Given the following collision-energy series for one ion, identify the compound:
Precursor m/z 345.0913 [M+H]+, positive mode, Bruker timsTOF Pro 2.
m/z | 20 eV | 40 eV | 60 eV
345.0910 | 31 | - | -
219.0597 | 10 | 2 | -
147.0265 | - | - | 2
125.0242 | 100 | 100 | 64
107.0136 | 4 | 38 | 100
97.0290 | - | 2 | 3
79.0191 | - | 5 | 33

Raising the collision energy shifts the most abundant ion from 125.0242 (C6H5O3+) to 107.0136 (C6H3O2+).
Fragment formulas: 219.0597 C11H11N2OS+; 125.0242 C6H5O3+; 107.0136 C6H3O2+; 79.0191 C5H3O+. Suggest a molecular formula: C17H16N2O4S. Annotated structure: CC1CCc2c(sc3ncn(Cc4cc(C(=O)O)co4)c(=O)c23)C1.
